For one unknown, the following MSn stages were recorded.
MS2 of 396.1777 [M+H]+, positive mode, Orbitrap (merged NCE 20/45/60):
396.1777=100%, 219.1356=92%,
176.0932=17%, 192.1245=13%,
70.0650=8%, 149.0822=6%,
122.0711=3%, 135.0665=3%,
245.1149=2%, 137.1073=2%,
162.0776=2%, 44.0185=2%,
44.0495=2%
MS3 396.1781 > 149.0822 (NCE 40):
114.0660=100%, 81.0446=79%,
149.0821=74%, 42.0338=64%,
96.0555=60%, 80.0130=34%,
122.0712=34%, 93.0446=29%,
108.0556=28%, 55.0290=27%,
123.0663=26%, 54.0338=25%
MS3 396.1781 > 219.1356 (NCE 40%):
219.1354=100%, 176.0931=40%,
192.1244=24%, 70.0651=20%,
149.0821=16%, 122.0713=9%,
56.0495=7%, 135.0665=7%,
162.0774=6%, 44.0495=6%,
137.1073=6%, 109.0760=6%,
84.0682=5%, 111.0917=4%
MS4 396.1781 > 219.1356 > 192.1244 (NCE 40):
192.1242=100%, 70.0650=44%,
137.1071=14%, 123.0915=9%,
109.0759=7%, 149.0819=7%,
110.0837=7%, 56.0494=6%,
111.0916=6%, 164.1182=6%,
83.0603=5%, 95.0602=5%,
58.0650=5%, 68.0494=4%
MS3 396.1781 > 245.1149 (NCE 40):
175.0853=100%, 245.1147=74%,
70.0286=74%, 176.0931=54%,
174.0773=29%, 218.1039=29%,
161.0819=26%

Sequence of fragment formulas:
C19H22N7O3+ -(C9H7NO3)-> C10H15N6+ -(CHN)-> C9H14N5+
C19H22N7O3+ -(C8H9NO2)-> C11H13N6O+
Formula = C19H21N7O3
Name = N-(2,3-DIHYDRO-1,4-BENZODIOXIN-6-YL)-4-{3-METHYL-[1,2,4]TRIAZOLO[4,3-B]PYRIDAZIN-7-YL}PIPERAZINE-1-CARBOXAMIDE
Smiles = Cc1nnc2cc(N3CCN(C(=O)Nc4ccc5c(c4)OCCO5)CC3)cnn12
